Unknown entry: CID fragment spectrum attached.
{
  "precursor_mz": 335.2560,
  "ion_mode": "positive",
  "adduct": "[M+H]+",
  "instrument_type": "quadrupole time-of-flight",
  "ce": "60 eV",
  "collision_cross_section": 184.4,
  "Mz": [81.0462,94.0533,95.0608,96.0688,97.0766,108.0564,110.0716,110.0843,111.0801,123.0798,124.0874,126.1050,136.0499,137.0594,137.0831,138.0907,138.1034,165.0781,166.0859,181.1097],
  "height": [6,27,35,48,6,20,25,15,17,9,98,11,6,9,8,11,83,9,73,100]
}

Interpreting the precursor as [M+H]+ gives M = 335.2560 - 1.0073, i.e. 334.2487 Da.
Note: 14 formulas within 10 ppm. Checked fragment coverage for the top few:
C14H31FN6O2 -1.6 ppm, 24%
C17H30N6O +1.8 ppm, 100%
C15H35N4O2P -3.1 ppm, 24%
C17H38N2S2 +3.2 ppm, 30%
Checked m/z 124.0874 again - fits C6H10N3+ under C17H30N6O, nothing fits under C17H38N2S2.
C17H30N6O explains the most fragment signal, so it is taken as the formula (+1.8 ppm, 6 rings plus double bonds).
Taking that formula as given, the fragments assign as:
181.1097 C8H13N4O+, loss of C9H18N2
166.0859 C7H10N4O+, loss of C10H21N2
138.1034 C7H12N3+, loss of C10H19N3O
124.0874 C6H10N3+, loss of C11H21N3O
96.0688 C5H8N2+, loss of C12H23N4O
Q: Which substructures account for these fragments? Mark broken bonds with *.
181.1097 *C(=O)NCc1cnc(N(C)C)n1C
138.1034 *Cc1cnc(N(C)C)n1C
124.0874 *c1cnc(N(C)C)n1C
96.0688 *Cc1cnc(*)n1C
Solution: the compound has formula C17H30N6O and SMILES CC1CN(C(=O)NCc2cnc(N(C)C)n2C)CCN(C2CC2)C1.
